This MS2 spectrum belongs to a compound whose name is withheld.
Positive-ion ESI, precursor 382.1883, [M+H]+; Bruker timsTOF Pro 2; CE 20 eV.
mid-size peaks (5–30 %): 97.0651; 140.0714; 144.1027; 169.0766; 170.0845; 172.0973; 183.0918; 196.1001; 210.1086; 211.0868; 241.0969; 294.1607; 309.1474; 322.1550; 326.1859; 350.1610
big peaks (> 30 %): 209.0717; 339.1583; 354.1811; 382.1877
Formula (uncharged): C20H23N5O3
Molecular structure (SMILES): COCC1CC(OC)CN1C(=O)c1nnn(-c2cccc3cccnc23)c1C
